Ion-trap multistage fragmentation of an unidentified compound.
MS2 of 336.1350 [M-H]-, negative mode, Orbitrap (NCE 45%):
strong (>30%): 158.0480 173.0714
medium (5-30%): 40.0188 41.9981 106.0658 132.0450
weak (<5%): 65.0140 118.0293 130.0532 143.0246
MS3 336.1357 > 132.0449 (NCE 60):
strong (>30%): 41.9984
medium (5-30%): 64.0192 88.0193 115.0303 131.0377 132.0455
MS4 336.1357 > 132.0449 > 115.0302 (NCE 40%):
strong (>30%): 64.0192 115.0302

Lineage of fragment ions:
C19H18N3O3- -(C11H12N2O2)-> C8H6NO-
Formula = C19H19N3O3
Smiles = COc1cccc(-c2cc(C(=O)Nc3cc(CO)ccc3C)[nH]n2)c1
